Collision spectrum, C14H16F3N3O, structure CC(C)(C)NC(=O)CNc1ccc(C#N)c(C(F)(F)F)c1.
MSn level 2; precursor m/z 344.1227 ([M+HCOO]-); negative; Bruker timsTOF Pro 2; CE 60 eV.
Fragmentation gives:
170.0223 | 999 C8H3F3N-
139.0316 | 128
185.0339 | 117 C8H4F3N2-
150.0173 | 110
112.0198 | 86 C8H2N-
150.0145 | 70
132.0256 | 56 C8H3FN-
183.0212 | 54
CCS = 173.9
